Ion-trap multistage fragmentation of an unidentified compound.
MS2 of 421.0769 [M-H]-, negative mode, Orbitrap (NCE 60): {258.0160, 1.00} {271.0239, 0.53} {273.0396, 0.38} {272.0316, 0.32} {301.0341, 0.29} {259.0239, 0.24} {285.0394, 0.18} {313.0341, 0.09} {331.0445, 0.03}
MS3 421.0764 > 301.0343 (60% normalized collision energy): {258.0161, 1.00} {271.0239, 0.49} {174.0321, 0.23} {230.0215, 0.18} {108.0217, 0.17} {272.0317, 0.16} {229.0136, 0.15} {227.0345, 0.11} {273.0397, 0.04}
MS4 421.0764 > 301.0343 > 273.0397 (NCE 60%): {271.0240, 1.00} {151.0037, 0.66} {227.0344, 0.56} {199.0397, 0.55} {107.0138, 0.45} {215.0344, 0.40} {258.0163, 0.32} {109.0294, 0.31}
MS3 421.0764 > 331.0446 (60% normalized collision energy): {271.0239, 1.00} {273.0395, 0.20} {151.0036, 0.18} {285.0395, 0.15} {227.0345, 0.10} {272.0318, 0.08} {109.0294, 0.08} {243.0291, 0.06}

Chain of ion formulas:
C19H17O11- -(C4H8O4)-> C15H9O7- -(CO)-> C14H9O6-
C19H17O11- -(C3H6O3)-> C16H11O8-
Q: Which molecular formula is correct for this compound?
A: C19H18O11
Q: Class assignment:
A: Benzopyrans / 1-benzopyrans
Q: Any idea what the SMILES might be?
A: O=c1c2cc(O)c(O)cc2oc2c(C3OC(CO)C(O)C(O)C3O)c(O)cc(O)c12
Q: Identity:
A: Isomangiferin
Q: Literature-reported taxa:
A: Iris domestica, Mangifera indica, Hypericum sikokumontanum, Hypericum maculatum and others
